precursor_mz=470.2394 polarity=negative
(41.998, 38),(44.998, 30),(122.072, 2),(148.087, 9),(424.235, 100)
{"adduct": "[M+HCOO]-", "formula": "C23H31N5O3", "fragments": "424.235 C23H30N5O3-, 148.087 C8H10N3-, 41.998 CNO-", "groups": "amide, methoxy, benzene ring, piperazine", "smiles": "COc1ccccc1CC(C)CC(=O)N1CCN(c2nnc(C)c(C)c2C(N)=O)CC1", "instrument": "Orbitrap ID-X", "collision_energy": "stepped or merged NCE 15/20/60"}
